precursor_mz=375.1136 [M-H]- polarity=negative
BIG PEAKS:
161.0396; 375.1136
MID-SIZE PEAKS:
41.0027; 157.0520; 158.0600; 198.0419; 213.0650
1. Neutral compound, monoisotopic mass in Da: 376.1223
2. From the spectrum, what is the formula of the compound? C22H17FN2O3
3. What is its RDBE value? 15
4. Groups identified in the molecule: amide, benzene ring, pyridine, furan, aryl fluoride
5. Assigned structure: CN(Cc1cc(=O)[nH]c2ccccc12)C(=O)c1ccc(-c2ccc(F)cc2)o1
6. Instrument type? Orbitrap ID-X
7. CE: merged NCE 20/45/60
